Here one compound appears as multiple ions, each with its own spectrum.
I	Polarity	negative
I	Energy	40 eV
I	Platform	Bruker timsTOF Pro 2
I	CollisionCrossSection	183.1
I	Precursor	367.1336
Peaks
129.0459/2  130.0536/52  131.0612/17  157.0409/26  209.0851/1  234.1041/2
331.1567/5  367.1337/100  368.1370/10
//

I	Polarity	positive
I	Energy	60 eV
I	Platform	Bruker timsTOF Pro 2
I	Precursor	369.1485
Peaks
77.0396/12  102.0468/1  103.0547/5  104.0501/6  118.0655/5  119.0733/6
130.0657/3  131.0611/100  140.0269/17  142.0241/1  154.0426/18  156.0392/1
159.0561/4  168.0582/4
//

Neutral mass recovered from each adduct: 368.1409 from 367.1336 as [M-H]-, 368.1412 from 369.1485 as [M+H]+.
Formula	C20H21ClN4O
Fragments	from the [M+H]+ precursor, 154.0426 C8H9ClN+, 140.0269 C7H7ClN+, 131.0611 C8H7N2+, 119.0733 C8H9N+, 77.0396 C6H5+
Smiles	C1CN(C(=O)Cc2ccc3cn[nH]c3c2)CCN(c2ccccc2Cl)C1
